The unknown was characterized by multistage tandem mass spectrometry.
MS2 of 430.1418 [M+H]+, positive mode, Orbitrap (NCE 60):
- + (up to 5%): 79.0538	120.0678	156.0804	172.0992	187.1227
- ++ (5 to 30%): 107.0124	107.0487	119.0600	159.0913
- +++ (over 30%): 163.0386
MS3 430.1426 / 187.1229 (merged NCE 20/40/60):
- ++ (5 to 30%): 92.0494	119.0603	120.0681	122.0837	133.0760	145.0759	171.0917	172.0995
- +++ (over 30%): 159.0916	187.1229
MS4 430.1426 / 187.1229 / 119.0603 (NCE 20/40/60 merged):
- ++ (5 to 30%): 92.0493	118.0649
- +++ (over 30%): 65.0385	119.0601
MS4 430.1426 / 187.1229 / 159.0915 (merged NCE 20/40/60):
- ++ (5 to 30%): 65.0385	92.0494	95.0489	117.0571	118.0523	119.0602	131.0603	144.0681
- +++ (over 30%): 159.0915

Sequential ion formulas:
C21H24N3O5S+, minus C9H9NO5S gives C12H15N2+, minus C5H8 gives C7H7N2+
C21H24N3O5S+, minus C9H9NO5S gives C12H15N2+, minus C2H4 gives C10H11N2+
Which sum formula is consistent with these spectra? C21H23N3O5S
Structural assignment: CN1c2ccccc2N(C2CCN(C(=O)c3cccc4c3OCCO4)CC2)S1(=O)=O
